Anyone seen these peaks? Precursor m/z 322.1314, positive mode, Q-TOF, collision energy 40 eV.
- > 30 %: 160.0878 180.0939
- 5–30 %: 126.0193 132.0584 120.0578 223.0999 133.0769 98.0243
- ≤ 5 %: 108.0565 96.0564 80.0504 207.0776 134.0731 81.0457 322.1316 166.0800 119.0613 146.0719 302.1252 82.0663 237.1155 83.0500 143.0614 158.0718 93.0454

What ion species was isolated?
[M+H]+
Mass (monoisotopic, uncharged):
321.1237
Which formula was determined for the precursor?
C14H17FN5O3+
Fragment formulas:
223.0999 C10H12FN4O+, 207.0776 C10H11N2O3+, 180.0939 C9H11FN3+, 126.0193 C5H4NO3+
Fragment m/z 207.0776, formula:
C10H11N2O3+
What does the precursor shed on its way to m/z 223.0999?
C4H5NO2
What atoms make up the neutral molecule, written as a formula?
C14H16FN5O3
Degrees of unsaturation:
9
Which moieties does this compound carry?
amide; methoxy; pyrrolidine
Assigned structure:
COc1cc(C(=O)NCC2CC(F)CN2c2cccnn2)on1
Q: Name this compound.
N-{[(2S,4S)-4-fluoro-1-(pyridazin-3-yl)pyrrolidin-2-yl]methyl}-3-methoxy-1,2-oxazole-5-carboxamide
